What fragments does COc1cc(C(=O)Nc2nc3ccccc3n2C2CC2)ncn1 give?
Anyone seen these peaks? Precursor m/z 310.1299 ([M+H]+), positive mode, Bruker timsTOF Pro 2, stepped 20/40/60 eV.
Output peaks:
310.1318 = 1.00 = C16H16N5O2+
200.0827 = 0.43 = C11H10N3O+
160.0511 = 0.16 = C8H6N3O+
159.0437 = 0.12
111.0559 = 0.10 = C5H7N2O+
